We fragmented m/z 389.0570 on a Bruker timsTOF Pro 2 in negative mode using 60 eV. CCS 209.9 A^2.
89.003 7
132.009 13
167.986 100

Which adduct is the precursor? [M-H]-
Formula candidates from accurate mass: C18H16Cl2N4O2 (-1.9 ppm), C16H15Cl2F3N4 (+4.3 ppm), C14H8F6N6O (-5.4 ppm); 216 CHNOPSFCl formulas within 10 ppm
Anyone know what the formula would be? C18H16Cl2N4O2
Fragment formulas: 167.986 C7H3ClNO2-; 132.009 C7H2NO2-; 89.003 C6HO-
Key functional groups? amide, methoxy, benzene ring, pyridine, pyrazole, aryl chloride
Give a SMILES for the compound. COc1ccc(NC(=O)c2nc(-n3nc(C)cc3C)ccc2Cl)cc1Cl
